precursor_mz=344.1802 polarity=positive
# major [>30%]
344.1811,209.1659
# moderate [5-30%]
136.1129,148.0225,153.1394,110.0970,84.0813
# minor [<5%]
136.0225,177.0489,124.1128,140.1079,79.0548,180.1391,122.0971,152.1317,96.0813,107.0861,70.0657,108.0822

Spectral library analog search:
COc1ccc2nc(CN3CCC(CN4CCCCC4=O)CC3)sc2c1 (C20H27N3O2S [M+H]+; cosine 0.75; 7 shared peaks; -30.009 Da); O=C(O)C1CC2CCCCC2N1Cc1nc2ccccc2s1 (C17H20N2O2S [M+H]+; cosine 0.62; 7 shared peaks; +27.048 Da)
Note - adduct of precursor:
[M+H]+
What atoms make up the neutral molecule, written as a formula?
C19H25N3OS
PRECURSOR_FORMULA:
C19H26N3OS+
Identify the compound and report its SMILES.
CCC(=O)N1CCCC1C1CCCN1Cc1nc2ccccc2s1
Which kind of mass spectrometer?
Bruker timsTOF Pro 2
Which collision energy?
stepped 20/40/60 eV
CCS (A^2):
180.9
